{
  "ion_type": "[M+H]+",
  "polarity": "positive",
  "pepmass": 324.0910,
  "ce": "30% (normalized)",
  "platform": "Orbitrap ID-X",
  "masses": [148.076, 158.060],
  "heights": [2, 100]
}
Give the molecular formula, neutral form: C16H13N5OS
Assign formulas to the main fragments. 158.060 C10H8NO+
Output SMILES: Cn1ccc2c(C(=O)Nc3cn[nH]c3-c3nccs3)cccc21
